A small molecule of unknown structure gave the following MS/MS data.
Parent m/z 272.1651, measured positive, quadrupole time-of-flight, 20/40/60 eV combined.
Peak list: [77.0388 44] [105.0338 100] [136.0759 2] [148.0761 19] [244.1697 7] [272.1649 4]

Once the [M+H-NH3]+ adduct is accounted for, M = 272.1651 + 16.0193 = 288.1844 Da.
Within 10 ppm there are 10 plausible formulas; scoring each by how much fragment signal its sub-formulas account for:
C14H25FN2O3 -1.9 ppm, 27%
C17H24N2O2 +2.1 ppm, 100%
C12H25ClN6 +5.0 ppm, 37%
C10H21FN8O +7.4 ppm, 96%
The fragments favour C17H24N2O2 (+2.1 ppm; RDBE 7).
Product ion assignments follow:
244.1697 C16H22NO+, loss of carbon monoxide (CO)
148.0761 C9H10NO+, loss of C8H12O
105.0338 C7H5O+, loss of C10H17NO; benzoyl
77.0388 C6H5+, loss of C11H17NO2; phenyl
Here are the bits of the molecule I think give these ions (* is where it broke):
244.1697 *CN(CCC1CCCCC1)C(=O)c1ccccc1
105.0338 *C(=O)c1ccccc1
77.0388 *c1ccccc1
Structure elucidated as NC(=O)CN(CCC1CCCCC1)C(=O)c1ccccc1; its formula is C17H24N2O2.
